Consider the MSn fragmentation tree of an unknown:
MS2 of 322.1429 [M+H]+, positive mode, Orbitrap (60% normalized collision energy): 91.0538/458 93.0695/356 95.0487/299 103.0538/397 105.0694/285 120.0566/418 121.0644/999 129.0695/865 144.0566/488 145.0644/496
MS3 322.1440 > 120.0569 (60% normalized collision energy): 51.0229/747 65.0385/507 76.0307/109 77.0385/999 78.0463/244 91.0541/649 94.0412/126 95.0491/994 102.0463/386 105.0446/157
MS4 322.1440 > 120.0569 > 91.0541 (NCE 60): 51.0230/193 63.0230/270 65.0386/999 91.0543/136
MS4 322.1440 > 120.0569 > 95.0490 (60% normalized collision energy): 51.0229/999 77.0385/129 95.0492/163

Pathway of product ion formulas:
C20H20NO3+ -(C12H12NO2)-> C8H8O+ -(CHO)-> C7H7+
C20H20NO3+ -(C12H12NO2)-> C8H8O+ -(C2H)-> C6H7O+
Molecular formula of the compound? C20H19NO3
Top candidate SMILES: O=C(COc1ccc2ccccc2c1)NCCc1cccc(O)c1
